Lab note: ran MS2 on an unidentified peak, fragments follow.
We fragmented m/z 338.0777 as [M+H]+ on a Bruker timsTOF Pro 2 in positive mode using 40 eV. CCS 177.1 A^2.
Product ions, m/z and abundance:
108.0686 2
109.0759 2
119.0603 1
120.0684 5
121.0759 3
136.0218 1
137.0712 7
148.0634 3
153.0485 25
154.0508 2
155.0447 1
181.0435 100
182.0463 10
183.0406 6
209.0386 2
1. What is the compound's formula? C15H13F2N3O2S
2. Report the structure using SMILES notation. O=C(Cc1csc(N2CCCC2=O)n1)Nc1cc(F)ccc1F
3. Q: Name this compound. N-(2,5-difluorophenyl)-2-[2-(2-oxopyrrolidin-1-yl)-1,3-thiazol-4-yl]acetamide
